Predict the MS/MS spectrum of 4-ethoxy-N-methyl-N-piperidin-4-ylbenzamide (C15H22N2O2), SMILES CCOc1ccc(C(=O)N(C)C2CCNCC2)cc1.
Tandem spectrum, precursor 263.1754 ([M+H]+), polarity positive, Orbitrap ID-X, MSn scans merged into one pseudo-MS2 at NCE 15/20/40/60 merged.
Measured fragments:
121.0287;1.00
149.0598;0.74
263.1753;0.68
65.0385;0.33
84.0807;0.14
111.0441;0.13
180.1020;0.13
55.0544;0.04
58.0287;0.04
95.0491;0.04
56.0496;0.03
